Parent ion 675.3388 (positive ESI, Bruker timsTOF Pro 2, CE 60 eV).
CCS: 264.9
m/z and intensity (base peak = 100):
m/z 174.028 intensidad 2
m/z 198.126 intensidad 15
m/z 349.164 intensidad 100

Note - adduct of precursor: [2M+Na]+. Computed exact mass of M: 326.1743. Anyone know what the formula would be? C18H22N4O2. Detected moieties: methoxy; urea; benzene ring; pyrrolidine; pyrimidine. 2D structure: COc1cncnc1NC(=O)N1CCCC1c1cccc(C)c1C.
